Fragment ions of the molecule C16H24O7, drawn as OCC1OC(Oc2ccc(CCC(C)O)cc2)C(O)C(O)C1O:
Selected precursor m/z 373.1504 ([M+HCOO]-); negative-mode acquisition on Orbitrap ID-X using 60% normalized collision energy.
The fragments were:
44.998 100 CHO2-
55.019 5 C3H3O-
57.034 2 C3H5O-
59.014 19 C2H3O2-
71.014 10 C3H3O2-
73.029 3 C3H5O2-
83.014 4 C4H3O2-
85.029 7 C4H5O2-
101.024 5 C4H5O3-
106.042 2 C7H6O-
165.092 32 C10H13O2-
